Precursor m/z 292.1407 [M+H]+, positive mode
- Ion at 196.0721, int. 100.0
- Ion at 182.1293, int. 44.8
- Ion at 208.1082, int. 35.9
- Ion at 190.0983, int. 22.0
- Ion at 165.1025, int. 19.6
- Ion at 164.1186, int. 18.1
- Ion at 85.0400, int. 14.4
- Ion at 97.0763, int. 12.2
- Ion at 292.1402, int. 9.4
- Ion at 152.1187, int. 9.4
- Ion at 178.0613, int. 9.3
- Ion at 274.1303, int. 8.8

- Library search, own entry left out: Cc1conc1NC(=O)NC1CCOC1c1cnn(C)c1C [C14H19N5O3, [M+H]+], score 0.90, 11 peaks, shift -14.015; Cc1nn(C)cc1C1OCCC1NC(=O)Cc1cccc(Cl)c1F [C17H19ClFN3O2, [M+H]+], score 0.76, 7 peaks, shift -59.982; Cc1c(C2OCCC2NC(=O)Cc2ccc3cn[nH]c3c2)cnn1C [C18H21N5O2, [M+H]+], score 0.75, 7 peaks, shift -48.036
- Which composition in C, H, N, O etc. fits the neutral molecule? C13H17N5O3
- Elemental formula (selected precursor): C13H18N5O3+
- Identify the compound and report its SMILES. Cc1c(C2OCCC2NC(=O)Nc2ccon2)cnn1C
- Instrument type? Bruker timsTOF Pro 2
- Which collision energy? 20 eV
- Collision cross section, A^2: 167.9
